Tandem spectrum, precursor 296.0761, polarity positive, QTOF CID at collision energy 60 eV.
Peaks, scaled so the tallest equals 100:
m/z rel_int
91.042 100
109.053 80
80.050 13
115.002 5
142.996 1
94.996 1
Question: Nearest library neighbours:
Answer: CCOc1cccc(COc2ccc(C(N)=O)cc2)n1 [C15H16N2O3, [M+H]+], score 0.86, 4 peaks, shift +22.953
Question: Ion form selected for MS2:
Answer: [M+H]+
Question: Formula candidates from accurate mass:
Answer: C14H14FNO3S (+3.3 ppm), C11H13ClF3N3O (-3.7 ppm), C8H16F3NO5S (-4.4 ppm), C10H14FNO8 (-5.2 ppm), C7H15F2NO9 (-9.0 ppm); 46 CHNOPSFCl formulas within 10 ppm
Question: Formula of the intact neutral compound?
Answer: C14H14FNO3S
Question: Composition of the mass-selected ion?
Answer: C14H15FNO3S+
Question: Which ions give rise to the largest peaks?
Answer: 115.002 C5H4FS+
Question: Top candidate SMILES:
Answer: CCOc1cccc(CS(=O)(=O)c2ccccc2F)n1
